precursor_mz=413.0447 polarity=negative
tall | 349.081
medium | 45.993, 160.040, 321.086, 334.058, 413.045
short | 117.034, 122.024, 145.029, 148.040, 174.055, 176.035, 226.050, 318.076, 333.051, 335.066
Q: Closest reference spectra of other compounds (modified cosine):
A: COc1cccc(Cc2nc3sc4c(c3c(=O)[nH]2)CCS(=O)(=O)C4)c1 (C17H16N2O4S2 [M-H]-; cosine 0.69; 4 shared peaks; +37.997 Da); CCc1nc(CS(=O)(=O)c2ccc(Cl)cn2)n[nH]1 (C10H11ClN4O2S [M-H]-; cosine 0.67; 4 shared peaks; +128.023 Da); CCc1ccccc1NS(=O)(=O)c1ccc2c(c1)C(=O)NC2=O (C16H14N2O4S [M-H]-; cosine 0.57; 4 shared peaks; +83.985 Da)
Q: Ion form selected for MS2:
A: [M-H]-
Q: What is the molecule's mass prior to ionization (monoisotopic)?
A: 414.0522
Q: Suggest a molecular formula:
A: C19H14N2O7S
Q: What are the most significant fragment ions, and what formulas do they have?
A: 349.081 C19H13N2O5-, 334.058 C18H10N2O5-, 321.086 C18H13N2O4-, 160.040 C9H6NO2-, 148.040 C8H6NO2-, 145.029 C9H5O2-, 122.024 C6H4NO2-, 45.993 NO2-
Q: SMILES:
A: O=C1C(=Cc2ccc([N+](=O)[O-])cc2)CS(=O)(=O)CC1=Cc1ccc([N+](=O)[O-])cc1
Q: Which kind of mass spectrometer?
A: Orbitrap ID-X
Q: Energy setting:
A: stepped or merged NCE 20/30/60
